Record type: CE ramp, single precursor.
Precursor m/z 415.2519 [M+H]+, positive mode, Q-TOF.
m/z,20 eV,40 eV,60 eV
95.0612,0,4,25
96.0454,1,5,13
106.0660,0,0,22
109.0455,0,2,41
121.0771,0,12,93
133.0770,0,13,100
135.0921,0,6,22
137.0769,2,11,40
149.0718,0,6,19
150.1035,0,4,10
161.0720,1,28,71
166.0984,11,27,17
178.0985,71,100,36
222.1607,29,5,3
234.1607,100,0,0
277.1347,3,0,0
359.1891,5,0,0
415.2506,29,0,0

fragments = 234.1607 C13H20N3O+, 137.0769 C9H10F+, 135.0921 C8H11N2+, 109.0455 C7H6F+
formula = C23H31FN4O2
smiles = Cn1cc(C2C(CNC(=O)C(C)(C)c3cccc(F)c3)CC(=O)N2C(C)(C)C)cn1
